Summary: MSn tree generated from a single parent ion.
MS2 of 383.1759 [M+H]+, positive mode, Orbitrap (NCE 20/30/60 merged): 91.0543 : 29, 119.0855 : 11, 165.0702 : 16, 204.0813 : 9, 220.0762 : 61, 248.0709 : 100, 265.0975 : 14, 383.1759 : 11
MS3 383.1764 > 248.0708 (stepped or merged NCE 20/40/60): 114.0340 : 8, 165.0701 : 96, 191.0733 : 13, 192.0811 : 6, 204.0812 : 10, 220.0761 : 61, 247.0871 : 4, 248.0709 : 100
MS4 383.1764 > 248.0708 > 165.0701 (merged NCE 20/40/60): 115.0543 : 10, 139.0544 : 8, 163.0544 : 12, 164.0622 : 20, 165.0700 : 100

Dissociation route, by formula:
C25H23N2O2+ -(C9H13N)-> C16H10NO2+
Molecular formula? C25H22N2O2. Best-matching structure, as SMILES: CCC(NC(=O)c1c(O)c(-c2ccccc2)nc2ccccc12)c1ccccc1.
